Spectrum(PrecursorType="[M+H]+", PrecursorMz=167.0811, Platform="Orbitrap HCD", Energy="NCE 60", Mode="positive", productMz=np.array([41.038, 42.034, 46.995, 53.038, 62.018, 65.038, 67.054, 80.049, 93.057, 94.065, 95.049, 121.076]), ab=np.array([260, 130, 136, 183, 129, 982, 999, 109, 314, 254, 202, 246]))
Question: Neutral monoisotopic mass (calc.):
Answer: 166.0742
Question: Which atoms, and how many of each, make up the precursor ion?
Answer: C8H11N2O2+
Question: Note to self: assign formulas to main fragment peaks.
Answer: 121.076 C7H9N2+, 93.057 C6H7N+, 41.038 C3H5+
Question: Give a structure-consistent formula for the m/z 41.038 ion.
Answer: C3H5+
Question: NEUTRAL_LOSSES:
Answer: CH2O2 (formic acid (or H2O + CO)) to 121.076
Question: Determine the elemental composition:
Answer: C8H10N2O2
Question: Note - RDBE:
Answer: 5
Question: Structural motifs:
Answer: carboxylic acid; pyrazole
Question: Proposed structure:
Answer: O=C(O)Cn1cc(C2CC2)cn1
